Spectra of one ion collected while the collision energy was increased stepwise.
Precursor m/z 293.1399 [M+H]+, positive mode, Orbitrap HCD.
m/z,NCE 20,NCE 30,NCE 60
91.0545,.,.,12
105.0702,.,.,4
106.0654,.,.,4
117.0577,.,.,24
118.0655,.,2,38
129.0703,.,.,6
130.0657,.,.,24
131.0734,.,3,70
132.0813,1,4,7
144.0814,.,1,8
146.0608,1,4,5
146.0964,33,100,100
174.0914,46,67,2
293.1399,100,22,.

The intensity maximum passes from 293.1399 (C17H17N4O+) at low energy to 146.0964 (C10H12N+) at high energy.
FORMULA: C17H16N4O
SMILES: CC1Cc2ccccc2N1C(=O)Cn1nnc2ccccc21
NAME: 2-(1H-benzotriazol-1-yl)-1-(2-methyl-2,3-dihydro-1H-indol-1-yl)ethanone
